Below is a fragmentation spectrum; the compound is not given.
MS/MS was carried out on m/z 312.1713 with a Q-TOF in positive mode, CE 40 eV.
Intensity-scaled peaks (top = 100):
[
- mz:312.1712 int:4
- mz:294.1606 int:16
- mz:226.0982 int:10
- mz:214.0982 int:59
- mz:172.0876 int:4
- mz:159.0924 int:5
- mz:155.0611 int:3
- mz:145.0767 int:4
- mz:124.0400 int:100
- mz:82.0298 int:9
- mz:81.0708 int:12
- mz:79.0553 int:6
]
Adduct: [M+H]+
Neutral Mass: 311.1634
Precursor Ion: C18H22N3O2+
Fragments: 294.1606 C18H20N3O+, 226.0982 C13H12N3O+, 214.0982 C12H12N3O+, 124.0400 C6H6NO2+, 81.0708 C6H9+
Neutral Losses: H2O (water) to 294.1606
Formula: C18H21N3O2
Rdbe: 10
Groups: amide; aniline nitrogen; benzene ring; piperidine; pyrrolidine
Smiles: Cc1nc(C(=O)Nc2ccccc2N2CC3CCC2C3)c(C)o1
